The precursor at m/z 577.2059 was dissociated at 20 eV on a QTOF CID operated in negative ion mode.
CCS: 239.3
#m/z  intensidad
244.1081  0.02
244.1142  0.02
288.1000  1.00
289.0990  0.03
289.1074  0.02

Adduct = [2M-H]-
Formula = C14H15N3O4
Smiles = O=C(O)c1cnn(C2CCCN(C(=O)c3ccco3)C2)c1
